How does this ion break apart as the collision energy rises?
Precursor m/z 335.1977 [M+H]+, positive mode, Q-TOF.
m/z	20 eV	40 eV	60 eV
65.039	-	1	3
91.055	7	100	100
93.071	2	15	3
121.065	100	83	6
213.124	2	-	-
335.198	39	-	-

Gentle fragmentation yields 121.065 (C8H9O+) as the main ion, while stronger fragmentation makes 91.055 (C7H7+) the main ion.
1. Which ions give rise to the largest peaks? 121.065 C8H9O+; 93.071 C7H9+; 91.055 C7H7+
2. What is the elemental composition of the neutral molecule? C18H26N2O4
3. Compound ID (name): N-[(2-methoxyphenyl)methyl]-N-[(oxolan-2-yl)methyl]morpholine-2-carboxamide
4. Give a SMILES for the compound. COc1ccccc1CN(CC1CCCO1)C(=O)C1CNCCO1
